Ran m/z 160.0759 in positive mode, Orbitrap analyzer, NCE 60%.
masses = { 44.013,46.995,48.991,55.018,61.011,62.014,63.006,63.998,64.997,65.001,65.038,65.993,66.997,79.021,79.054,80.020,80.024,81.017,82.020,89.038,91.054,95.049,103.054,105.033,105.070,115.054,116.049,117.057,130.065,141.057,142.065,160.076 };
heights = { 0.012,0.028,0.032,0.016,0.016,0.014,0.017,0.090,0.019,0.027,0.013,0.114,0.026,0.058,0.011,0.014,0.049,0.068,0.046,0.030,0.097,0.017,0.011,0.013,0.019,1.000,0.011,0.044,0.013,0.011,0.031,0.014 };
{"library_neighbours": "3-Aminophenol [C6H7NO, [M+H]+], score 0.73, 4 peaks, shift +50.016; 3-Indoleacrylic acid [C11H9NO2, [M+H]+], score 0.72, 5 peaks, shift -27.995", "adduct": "[M+H]+", "neutral_mass": "159.0684", "candidate_formulas": "C10H9NO (+1.3 ppm)", "formula": "C10H9NO", "fragments": "142.065 C10H8N+; 117.057 C8H7N+; 115.054 C9H7+; 91.054 C7H7+", "diagnostic_ions": "91.054 = benzyl/tropylium", "class": "Benzenoids > Indanes > Indanones", "smiles": "NC=C1Cc2ccccc2C1=O", "name": "Drinidene"}
